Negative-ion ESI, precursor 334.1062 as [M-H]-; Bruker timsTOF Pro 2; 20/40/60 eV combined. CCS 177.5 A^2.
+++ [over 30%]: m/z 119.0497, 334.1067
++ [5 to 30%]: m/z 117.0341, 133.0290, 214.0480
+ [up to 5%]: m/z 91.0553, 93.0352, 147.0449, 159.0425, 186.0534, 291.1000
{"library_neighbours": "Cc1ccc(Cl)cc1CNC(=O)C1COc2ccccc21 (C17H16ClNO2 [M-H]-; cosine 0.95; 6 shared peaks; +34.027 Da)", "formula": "C18H16F3NO2", "precursor_ion": "C18H15F3NO2-", "smiles": "Cc1cc(C(F)(F)F)ccc1CNC(=O)C1COc2ccccc21"}
